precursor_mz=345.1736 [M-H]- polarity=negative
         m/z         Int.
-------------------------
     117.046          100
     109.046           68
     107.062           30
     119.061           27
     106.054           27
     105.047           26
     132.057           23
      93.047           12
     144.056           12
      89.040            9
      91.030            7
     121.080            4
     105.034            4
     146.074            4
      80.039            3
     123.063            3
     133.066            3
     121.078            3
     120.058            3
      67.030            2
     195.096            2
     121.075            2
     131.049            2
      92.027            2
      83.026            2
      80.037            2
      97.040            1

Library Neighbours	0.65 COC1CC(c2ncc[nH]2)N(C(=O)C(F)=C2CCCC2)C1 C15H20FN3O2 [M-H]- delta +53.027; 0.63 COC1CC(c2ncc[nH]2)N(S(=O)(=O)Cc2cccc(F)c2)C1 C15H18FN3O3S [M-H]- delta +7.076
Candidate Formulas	C10H25ClF2N8O (+0.2 ppm), C18H23FN4O2 (+1.1 ppm), C10H27FN6O4S (+3.0 ppm), C10H28ClFN8S (-6.2 ppm), C20H26O5 (+8.2 ppm); 42 CHNOPSFCl formulas within 10 ppm
Formula	C18H23FN4O2
Fragments	117.046 C7H5N2-, 109.046 C7H6F-, 107.062 C6H7N2-
Rdbe	9
Smiles	COC1CC(c2ncc[nH]2)N(CC(=O)NCc2ccc(C)c(F)c2)C1
Instrument	Bruker timsTOF Pro 2
Collision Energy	60 eV
Ccs	185.4
